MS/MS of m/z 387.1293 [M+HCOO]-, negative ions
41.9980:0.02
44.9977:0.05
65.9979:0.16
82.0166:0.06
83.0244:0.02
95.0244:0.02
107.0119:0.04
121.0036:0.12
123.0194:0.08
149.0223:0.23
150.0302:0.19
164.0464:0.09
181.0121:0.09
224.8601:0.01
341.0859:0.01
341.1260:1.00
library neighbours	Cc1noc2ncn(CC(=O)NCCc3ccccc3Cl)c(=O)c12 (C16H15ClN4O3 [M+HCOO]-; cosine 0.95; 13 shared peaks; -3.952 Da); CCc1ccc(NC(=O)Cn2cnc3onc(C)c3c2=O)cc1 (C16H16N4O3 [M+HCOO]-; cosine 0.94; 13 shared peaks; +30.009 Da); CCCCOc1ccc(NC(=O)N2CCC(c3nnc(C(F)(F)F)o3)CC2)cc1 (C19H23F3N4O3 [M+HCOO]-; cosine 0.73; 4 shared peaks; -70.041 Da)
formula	C17H18N4O4
groups	amide, benzene ring, pyrimidine
smiles	CCOc1ccc(CNC(=O)Cn2cnc3onc(C)c3c2=O)cc1
name	N-[(4-ETHOXYPHENYL)METHYL]-2-{3-METHYL-4-OXO-4H,5H-[1,2]OXAZOLO[5,4-D]PYRIMIDIN-5-YL}ACETAMIDE
instrument	Orbitrap ID-X
collision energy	NCE 15/20/60 merged
